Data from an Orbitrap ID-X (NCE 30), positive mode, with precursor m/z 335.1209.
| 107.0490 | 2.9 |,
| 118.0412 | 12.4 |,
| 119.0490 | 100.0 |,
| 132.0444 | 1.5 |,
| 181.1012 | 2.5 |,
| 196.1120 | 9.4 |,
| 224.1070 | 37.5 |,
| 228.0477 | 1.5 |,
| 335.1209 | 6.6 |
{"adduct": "[M+H]+", "candidate_formulas": "C10H16F2N8OS (+0.1 ppm), C20H18N2OS (-1.1 ppm), C22H19ClO (+3.5 ppm), C13H15FN8S (+3.5 ppm), C14H20ClF5O (+4.0 ppm); 35 CHNOPSFCl formulas within 5 ppm", "formula": "C20H18N2OS", "rdbe": "13", "smiles": "c1cc(C)ccc1NC(=O)c1ccc(CSc2ccccn2)cc1"}
